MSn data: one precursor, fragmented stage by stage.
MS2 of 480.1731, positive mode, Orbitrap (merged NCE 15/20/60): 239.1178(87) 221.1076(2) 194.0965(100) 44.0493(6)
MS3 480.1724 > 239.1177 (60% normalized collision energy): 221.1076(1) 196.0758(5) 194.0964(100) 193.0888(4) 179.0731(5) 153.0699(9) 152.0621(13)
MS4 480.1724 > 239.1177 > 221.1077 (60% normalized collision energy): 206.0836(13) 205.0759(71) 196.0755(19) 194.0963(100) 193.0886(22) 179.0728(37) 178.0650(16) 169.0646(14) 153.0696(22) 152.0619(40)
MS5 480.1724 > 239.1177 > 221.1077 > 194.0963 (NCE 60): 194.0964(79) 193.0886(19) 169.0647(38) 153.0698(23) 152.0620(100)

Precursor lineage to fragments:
C26H24F2N3O4+ -(C11H9F2NO3)-> C15H15N2O+ -(H2O)-> C15H13N2+ -(CHN)-> C14H12N+
- Ionized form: [M+H]+
- What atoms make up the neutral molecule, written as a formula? C26H23F2N3O4
- Can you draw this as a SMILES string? CC(NC(=O)C(O)c1cc(F)cc(F)c1)C(=O)NC1C(=O)N(C)c2ccccc2-c2ccccc21
